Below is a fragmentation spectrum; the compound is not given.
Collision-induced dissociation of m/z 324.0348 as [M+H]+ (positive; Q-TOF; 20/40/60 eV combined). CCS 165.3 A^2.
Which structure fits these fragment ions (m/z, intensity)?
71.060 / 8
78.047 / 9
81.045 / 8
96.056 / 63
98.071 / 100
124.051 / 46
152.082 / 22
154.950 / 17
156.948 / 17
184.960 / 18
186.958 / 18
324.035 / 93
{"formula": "C13H14BrN3O2", "groups": "amide, benzene ring, pyrazole, aryl bromide", "smiles": "Cn1cc(NC(=O)CCOc2ccc(Br)cc2)cn1"}
